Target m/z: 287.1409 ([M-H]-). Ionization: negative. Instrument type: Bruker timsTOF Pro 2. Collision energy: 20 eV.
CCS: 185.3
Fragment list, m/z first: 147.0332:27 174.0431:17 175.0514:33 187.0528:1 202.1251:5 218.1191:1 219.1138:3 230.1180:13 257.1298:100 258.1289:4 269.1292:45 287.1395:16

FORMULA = C16H20N2O3
SMILES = n1ccc(C(=O)NCC#CCO)cc1OC1CCCCC1
